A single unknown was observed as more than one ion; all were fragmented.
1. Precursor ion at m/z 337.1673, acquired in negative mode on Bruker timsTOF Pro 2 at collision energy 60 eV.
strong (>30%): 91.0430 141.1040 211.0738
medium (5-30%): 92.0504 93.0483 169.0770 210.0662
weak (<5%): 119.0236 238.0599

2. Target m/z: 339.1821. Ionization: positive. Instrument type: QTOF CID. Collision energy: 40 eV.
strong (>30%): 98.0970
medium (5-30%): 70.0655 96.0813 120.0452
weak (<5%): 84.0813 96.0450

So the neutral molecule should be 338.1746 from 337.1673 as [M-H]-; 338.1748 from 339.1821 as [M+H]+.
{"formula": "C19H22N4O2", "fragments": "from the [M+H]+ precursor, 120.0452 C7H6NO+, 98.0970 C6H12N+, 96.0813 C6H10N+, 96.0450 C5H6NO+, 70.0655 C4H8N+", "smiles": "CN1CCCCC1C(=O)Nc1cccc(C(=O)Nc2ccccn2)c1", "name": "1-methyl-N-{3-[(pyridin-2-yl)carbamoyl]phenyl}piperidine-2-carboxamide"}
